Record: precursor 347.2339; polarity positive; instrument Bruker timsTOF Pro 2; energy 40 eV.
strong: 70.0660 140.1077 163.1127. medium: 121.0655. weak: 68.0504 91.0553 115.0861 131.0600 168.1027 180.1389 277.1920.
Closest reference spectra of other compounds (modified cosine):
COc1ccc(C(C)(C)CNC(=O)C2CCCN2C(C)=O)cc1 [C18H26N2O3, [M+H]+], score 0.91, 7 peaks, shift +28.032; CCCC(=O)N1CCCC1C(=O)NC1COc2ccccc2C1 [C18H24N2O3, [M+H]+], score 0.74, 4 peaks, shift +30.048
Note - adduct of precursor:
[M+H]+
Neutral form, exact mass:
346.2256
Which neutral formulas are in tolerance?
C20H30N2O3 (+2.8 ppm), C17H34N2O3S (-6.9 ppm), C17H32ClFN4 (-9.6 ppm); 20 CHNOPSFCl formulas within 10 ppm
What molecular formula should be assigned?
C20H30N2O3
Annotated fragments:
168.1027 C9H14NO2+; 163.1127 C11H15O+; 140.1077 C8H14NO+; 121.0655 C8H9O+; 70.0660 C4H8N+
Identify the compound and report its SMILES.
CCCC(=O)N1CCCC1C(=O)NCC(C)(C)c1ccc(OC)cc1
